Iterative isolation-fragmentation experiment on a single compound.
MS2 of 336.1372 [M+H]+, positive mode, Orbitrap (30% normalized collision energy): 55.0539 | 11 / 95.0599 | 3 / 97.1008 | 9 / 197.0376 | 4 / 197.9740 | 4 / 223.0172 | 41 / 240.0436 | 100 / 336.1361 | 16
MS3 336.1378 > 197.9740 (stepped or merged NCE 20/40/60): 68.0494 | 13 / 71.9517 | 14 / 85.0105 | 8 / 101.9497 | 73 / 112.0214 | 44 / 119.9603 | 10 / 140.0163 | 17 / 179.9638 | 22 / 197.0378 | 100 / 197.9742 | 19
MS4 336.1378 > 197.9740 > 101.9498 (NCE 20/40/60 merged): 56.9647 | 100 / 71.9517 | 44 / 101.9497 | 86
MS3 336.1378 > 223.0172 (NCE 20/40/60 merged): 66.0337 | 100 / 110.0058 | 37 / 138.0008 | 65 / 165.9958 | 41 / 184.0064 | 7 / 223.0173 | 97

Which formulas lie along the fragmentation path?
C16H22N3O3S+ -(C7H15N)-> C9H7N2O3S+
{"formula": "C16H21N3O3S", "smiles": "Cn1c(=O)c2cc(C(=O)NC3CCCCCC3)sc2n(C)c1=O"}
